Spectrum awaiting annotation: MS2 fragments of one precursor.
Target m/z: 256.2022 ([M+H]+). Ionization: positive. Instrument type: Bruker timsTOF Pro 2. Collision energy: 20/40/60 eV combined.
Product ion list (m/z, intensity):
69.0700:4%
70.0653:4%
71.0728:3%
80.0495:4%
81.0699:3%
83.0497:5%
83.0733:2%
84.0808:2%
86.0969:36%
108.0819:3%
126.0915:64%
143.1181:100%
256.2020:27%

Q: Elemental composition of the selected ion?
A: C13H26N3O2+
Q: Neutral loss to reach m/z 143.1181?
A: C6H11NO
Q: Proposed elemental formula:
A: C13H25N3O2
Q: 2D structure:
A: CC(C)(C)C(N)C(=O)N1CCCC(CC(N)=O)C1
Q: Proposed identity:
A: 2-{1-[(2S)-2-amino-3,3-dimethylbutanoyl]piperidin-3-yl}acetamide
